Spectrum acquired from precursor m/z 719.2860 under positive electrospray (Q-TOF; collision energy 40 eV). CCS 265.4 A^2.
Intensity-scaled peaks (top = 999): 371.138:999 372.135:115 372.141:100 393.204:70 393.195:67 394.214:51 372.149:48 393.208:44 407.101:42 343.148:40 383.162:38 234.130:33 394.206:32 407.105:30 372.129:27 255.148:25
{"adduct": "[2M+Na]+", "fragments": "371.138 C18H21FN2NaO4+", "formula": "C18H21FN2O4", "smiles": "O=C(O)C(c1ccccc1)N1CCC(NC(=O)C2(CF)CCC2)C1=O"}
